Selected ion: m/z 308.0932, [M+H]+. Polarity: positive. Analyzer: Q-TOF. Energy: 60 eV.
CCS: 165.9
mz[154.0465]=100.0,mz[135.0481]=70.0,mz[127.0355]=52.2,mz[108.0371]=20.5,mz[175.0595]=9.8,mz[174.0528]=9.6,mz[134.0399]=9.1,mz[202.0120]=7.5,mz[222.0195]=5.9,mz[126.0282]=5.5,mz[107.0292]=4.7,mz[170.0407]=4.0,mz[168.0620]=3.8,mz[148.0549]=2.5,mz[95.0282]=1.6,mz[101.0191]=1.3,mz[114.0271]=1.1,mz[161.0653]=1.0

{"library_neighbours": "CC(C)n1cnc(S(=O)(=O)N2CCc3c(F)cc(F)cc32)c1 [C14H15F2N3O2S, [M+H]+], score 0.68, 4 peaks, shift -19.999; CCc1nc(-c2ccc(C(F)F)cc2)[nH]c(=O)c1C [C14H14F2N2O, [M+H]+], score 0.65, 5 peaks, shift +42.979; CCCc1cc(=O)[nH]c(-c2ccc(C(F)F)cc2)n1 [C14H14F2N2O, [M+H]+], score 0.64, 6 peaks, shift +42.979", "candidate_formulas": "C7H16ClF2N5O4 (+0.1 ppm), C13H16F3NO2S (+1.8 ppm), C10H17F4NO3S (-2.0 ppm), C15H17NO4S (-6.2 ppm); 52 CHNOPSFCl formulas within 10 ppm", "formula": "C13H16F3NO2S", "precursor_ion": "C13H17F3NO2S+", "fragments": "222.0195 C8H7F3NOS+; 174.0528 C8H7F3N+; 168.0620 C9H8F2N+; 154.0465 C8H6F2N+; 127.0355 C7H5F2+", "groups": "sulfone; aniline nitrogen; benzene ring; trifluoromethyl", "smiles": "CN(CC1CC1)c1ccc(S(C)(=O)=O)cc1C(F)(F)F"}
